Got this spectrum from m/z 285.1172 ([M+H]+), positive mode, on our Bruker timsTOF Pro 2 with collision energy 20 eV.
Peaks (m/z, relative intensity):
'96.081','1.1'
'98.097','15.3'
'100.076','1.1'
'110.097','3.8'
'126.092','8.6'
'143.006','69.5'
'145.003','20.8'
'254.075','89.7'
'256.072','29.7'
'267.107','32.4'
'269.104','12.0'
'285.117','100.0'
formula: C14H18ClFN2O
smiles: Clc1ccc(CNC2CCCC2C(=O)NC)c(F)c1
name: 2-{[(4-chloro-2-fluorophenyl)methyl]amino}-N-methylcyclopentane-1-carboxamide
